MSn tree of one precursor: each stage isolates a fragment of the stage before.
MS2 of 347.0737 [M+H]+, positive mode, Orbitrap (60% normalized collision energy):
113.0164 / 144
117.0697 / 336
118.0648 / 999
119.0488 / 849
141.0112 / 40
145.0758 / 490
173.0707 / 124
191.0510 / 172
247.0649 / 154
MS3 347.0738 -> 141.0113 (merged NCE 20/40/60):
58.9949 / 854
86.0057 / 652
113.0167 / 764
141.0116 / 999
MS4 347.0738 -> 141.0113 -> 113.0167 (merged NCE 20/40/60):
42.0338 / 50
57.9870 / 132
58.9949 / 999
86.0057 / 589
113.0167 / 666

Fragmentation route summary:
C14H15N6OS2+ -(C9H10N4S)-> C5H5N2OS+ -(CO)-> C4H5N2S+
formula	C14H14N6OS2
smiles	Cc1ccc(-c2nnc(SCC(=O)Nc3nccs3)n2N)cc1
